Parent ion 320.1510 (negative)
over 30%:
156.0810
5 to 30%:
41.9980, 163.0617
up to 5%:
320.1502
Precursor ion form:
[M-H]-
Candidate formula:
C18H19N5O
Compound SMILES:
O=C(NCCNc1ncccn1)C(c1ccccc1)n1cccc1
MS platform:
Orbitrap ID-X
Collision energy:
NCE 20
